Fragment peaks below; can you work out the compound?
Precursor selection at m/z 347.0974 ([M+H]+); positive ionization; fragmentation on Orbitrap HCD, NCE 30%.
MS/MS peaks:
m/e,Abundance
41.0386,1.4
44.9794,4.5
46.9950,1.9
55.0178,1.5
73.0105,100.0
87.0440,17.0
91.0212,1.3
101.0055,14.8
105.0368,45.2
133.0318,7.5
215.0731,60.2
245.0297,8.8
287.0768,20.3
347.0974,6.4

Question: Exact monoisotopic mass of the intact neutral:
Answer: 346.0900
Question: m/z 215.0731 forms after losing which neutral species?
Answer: C5H8O2S
Question: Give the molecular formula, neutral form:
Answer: C16H15FN4O2S
Question: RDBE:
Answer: 11
Question: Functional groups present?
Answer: ester; methoxy; thioether; benzene ring; aryl fluoride
Question: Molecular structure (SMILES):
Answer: CCC(Sc1ccc2nnc(-c3cccc(F)c3)n2n1)C(=O)OC
